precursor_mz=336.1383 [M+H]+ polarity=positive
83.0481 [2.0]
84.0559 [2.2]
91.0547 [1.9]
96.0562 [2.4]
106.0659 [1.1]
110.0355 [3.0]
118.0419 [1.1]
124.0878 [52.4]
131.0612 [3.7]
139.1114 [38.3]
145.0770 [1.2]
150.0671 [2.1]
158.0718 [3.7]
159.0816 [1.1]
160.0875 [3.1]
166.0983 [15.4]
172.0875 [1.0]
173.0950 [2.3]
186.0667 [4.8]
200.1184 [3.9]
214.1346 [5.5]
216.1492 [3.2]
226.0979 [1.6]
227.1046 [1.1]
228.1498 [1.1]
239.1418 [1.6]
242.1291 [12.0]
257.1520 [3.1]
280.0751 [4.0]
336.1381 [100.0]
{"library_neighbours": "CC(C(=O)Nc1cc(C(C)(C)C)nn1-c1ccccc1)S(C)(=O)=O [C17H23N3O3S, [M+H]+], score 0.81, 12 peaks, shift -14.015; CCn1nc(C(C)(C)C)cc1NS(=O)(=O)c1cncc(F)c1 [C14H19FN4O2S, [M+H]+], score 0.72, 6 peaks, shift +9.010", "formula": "C16H21N3O3S", "fragments": "242.1291 C14H16N3O+; 214.1346 C13H16N3+; 166.0983 C8H12N3O+", "name": "N-(3-tert-butyl-1-phenyl-1H-pyrazol-5-yl)-2-methanesulfonylacetamide", "smiles": "CC(C)(C)c1cc(NC(=O)CS(C)(=O)=O)n(-c2ccccc2)n1", "instrument": "Bruker timsTOF Pro 2", "collision_energy": "stepped 20/40/60 eV", "ccs": "181.4"}
